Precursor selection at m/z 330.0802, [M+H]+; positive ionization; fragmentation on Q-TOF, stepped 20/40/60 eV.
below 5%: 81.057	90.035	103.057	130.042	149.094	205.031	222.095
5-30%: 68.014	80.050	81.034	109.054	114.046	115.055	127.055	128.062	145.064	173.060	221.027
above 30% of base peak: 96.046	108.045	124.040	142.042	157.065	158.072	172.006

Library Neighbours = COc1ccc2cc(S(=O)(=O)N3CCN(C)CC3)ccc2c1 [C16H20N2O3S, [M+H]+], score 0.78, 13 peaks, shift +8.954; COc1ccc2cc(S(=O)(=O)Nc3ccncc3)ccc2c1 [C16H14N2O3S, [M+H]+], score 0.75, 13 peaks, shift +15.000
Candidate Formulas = C11H21Cl2N3O2S (-0.7 ppm), C17H15NO4S (+2.3 ppm), C9H17ClF5N3S (-6.9 ppm); 75 CHNOPSFCl formulas within 10 ppm
Formula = C17H15NO4S
Fragments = 221.027 C11H9O3S+, 172.006 C6H6NO3S+, 158.072 C11H10O+, 157.065 C11H9O+, 145.064 C10H9O+, 142.042 C10H6O+, 109.054 C6H7NO+, 108.045 C6H6NO+
Smiles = COc1ccc2cc(S(=O)(=O)Nc3cccc(O)c3)ccc2c1
